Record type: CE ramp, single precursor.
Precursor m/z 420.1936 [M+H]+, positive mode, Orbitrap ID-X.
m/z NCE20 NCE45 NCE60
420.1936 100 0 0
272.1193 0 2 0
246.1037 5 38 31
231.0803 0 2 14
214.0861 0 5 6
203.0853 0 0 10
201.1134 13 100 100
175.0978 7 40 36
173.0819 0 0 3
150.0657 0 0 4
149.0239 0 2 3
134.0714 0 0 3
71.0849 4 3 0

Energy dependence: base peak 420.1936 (C22H23FN7O+) at low CE -> 201.1134 (C11H13N4+) at high CE.
Question: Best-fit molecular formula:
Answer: C22H22FN7O
Question: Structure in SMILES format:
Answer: COc1ccc(-c2ncnc(N3CCN(c4nccn5nc(C)cc45)CC3)c2F)cc1
